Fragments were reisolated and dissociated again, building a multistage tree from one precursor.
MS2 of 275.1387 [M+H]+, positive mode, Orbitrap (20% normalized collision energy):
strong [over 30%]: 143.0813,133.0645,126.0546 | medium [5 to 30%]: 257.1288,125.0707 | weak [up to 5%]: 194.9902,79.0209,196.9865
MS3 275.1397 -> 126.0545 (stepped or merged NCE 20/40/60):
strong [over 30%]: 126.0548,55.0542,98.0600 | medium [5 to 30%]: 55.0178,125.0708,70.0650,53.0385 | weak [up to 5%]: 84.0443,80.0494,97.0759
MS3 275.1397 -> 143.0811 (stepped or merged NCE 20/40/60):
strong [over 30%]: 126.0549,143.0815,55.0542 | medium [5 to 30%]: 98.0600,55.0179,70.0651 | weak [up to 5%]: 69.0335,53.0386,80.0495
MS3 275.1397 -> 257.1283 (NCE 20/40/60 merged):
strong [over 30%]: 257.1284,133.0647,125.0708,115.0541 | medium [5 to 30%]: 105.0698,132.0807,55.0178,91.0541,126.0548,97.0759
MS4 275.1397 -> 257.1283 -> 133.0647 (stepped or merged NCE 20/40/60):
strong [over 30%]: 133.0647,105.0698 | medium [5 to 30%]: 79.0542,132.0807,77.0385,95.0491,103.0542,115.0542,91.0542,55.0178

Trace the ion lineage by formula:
C15H19N2O3+ -(C9H11NO)-> C6H8NO2+
C15H19N2O3+ -(C9H8O)-> C6H11N2O2+
C15H19N2O3+ -(H2O)-> C15H17N2O2+ -(C6H8N2O)-> C9H9O+
Proposed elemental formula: C15H18N2O3
Best-matching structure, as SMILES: O=C1CC(C(=O)NC2c3ccccc3CC2O)CCN1
